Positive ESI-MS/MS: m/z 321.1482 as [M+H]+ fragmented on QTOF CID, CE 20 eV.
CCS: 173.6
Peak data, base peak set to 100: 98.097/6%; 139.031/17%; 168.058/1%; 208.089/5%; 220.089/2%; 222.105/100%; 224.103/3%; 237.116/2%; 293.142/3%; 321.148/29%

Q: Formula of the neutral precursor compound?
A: C16H21ClN4O
Q: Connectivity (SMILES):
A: OCc1cn(C2CCCN(CCc3ccc(Cl)cc3)C2)nn1
Q: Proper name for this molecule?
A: (1-{1-[2-(4-chlorophenyl)ethyl]piperidin-3-yl}-1H-1,2,3-triazol-4-yl)methanol
